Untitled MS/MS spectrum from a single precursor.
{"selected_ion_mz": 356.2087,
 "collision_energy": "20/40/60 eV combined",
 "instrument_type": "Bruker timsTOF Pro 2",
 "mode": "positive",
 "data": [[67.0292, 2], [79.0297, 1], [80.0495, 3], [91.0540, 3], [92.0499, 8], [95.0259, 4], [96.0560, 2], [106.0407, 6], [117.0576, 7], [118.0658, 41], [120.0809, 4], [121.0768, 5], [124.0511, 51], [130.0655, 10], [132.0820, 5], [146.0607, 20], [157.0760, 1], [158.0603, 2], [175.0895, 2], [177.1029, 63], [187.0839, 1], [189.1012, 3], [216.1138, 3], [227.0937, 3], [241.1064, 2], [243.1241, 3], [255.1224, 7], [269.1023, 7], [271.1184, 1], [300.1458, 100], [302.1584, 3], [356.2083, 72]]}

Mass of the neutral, [M+H]+ basis: 356.2087 - 1.0073 = 355.2014 Da
34 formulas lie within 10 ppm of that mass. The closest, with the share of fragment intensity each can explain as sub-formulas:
C19H25N5O2 +1.7 ppm, 97%
C17H30N3O3P -3.0 ppm, 93%
C18H30ClN3O2 -3.5 ppm, 84%
C14H26ClN9 +4.1 ppm, 95%
C17H24F3N5 +8.6 ppm, 93%
Fragment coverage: C19H25N5O2 equals C14H26ClN9. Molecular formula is C19H25N5O2 (+1.7 ppm, RDBE 10).
What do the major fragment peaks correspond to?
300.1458 C15H18N5O2+, loss of butene (C4H8)
255.1224 C14H15N4O+, loss of C5H11NO
177.1029 C10H13N2O+, loss of C9H13N3O
146.0607 C9H8NO+, loss of C10H18N4O
130.0655 C9H8N+, loss of C10H18N4O2
124.0511 C5H6N3O+, loss of C14H20N2O
118.0658 C8H8N+, loss of C11H18N4O2
117.0576 C8H7N+, loss of C11H19N4O2
92.0499 C6H6N+, loss of C13H20N4O2
Record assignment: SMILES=CC(C)COc1cncc(NCC2CC(=O)N(C)C2c2cccnc2)n1; formula=C19H25N5O2
